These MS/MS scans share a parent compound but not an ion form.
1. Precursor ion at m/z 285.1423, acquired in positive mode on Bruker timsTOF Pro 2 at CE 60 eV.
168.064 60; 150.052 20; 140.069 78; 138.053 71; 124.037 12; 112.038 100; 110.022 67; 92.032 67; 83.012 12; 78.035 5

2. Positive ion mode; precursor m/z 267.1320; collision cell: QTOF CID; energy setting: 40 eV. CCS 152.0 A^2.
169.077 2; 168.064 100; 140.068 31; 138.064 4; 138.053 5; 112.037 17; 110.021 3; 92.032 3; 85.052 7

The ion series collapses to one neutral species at 284.1350 from 285.1423 as [M+H]+, 284.1353 from 267.1320 as [M+H-H2O]+.
{"formula": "C11H19F3N2O3", "fragments": "from the [M+H]+ precursor, 140.069 C5H9F3N+; 138.053 C5H7F3N+; 112.038 C3H5F3N+; 110.022 C3H3F3N+; 92.032 C3H4F2N+", "smiles": "N(CC(C)(C)O)C(=O)C1COCCN1CC(F)(F)F"}
